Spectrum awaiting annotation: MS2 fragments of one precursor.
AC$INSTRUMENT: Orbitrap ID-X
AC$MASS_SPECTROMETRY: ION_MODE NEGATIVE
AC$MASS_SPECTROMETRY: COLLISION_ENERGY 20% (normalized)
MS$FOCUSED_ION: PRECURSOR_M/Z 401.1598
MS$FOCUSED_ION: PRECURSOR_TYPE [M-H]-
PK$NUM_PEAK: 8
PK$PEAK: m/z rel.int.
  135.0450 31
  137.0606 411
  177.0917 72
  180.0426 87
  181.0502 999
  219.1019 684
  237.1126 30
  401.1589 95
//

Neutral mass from [M-H]-: 401.1598 + 1.0073 = 402.1671 Da.
A 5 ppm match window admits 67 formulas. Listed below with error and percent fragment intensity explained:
C17H27ClN4O5 +0.2 ppm, 100%
C16H27N4O6P +0.6 ppm, 100%
C20H28F2O4S -1.4 ppm, 100%
C22H26O7 -1.9 ppm, 100%
Result: C22H26O7 (-1.9 ppm, RDBE 10). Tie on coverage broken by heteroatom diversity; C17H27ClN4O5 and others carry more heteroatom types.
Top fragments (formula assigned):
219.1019 C13H15O3-, loss of C9H10O4
181.0502 C9H9O4-, loss of C13H16O3
180.0426 C9H8O4-, loss of C13H17O3
177.0917 C11H13O2-, loss of C11H12O5
137.0606 C8H9O2-, loss of C14H16O5
State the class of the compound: Organoheterocyclic compounds / Azaphilones
Best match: CCCC1=CC2=C(CO1)C(=O)C(C)(O)C(OC(=O)c1c(C)cc(OC)cc1O)C2 [C22H26O7]
A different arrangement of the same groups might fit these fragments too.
